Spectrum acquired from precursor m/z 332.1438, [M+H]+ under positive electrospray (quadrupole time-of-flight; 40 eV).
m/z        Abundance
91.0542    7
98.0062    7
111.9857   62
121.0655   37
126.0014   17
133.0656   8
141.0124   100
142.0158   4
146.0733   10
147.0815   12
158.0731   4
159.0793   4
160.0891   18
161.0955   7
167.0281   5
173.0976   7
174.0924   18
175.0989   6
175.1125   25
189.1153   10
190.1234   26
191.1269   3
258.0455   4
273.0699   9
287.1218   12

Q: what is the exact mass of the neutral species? 331.1354. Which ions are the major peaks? 287.1218 C16H19N2OS+; 190.1234 C12H16NO+; 175.1125 C12H15O+; 174.0924 C11H12NO+; 141.0124 C5H5N2OS+; 126.0014 C5H4NOS+; 121.0655 C8H9O+; 111.9857 C4H2NOS+. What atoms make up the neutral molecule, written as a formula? C17H21N3O2S. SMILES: s1cc(C(=O)N2CC(c3ccc(OC)cc3)CC2C)nc1CN. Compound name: 1-{4-[4-(4-methoxyphenyl)-2-methylpyrrolidine-1-carbonyl]-1,3-thiazol-2-yl}methanamine.
